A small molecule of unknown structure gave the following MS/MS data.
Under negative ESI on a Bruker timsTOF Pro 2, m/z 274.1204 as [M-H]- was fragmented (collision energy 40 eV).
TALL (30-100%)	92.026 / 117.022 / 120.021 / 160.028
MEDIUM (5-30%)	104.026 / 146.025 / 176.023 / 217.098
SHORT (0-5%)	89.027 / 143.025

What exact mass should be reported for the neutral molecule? 275.1270. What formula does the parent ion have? C14H16N3O3-. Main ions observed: 146.025 C8H4NO2-, 117.022 C7H3NO-, 92.026 C4H2N3-. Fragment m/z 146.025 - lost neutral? C6H12N2O. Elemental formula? C14H17N3O3. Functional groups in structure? amide, benzene ring. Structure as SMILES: Cc1nonc1NC(=O)c1ccc(OCC(C)C)cc1.
